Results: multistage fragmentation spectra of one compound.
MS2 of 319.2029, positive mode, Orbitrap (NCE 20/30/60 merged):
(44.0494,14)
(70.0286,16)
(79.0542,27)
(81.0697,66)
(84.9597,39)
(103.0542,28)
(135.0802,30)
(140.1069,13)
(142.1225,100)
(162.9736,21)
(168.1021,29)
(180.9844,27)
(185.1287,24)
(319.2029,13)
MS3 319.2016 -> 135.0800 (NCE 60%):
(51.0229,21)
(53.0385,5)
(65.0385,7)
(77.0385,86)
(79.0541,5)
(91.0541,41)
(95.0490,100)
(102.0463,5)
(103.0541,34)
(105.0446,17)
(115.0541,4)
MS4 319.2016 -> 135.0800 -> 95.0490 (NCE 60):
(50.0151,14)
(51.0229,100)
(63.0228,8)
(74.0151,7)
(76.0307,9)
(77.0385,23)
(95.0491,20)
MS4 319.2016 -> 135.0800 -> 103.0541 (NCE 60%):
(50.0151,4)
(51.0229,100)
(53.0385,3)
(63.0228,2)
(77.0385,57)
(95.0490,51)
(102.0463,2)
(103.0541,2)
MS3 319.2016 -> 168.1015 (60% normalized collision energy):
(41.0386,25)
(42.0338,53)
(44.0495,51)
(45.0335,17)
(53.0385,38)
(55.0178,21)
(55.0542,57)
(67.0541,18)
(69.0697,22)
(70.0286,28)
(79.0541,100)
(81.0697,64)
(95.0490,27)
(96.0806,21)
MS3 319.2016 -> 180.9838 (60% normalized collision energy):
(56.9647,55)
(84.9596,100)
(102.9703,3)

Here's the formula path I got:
C18H27N2O3+ -(C9H16N2O2)-> C9H11O+ -(C3H4)-> C6H7O+
C18H27N2O3+ -(C9H16N2O2)-> C9H11O+ -(CH4O)-> C8H7+
C18H27N2O3+ -(C9H13NO)-> C9H14NO2+
ADDUCT	[M+H]+
FORMULA	C18H26N2O3
SMILES	COCC(NC(=O)N1CCOCC2(CCC2)C1)c1ccccc1
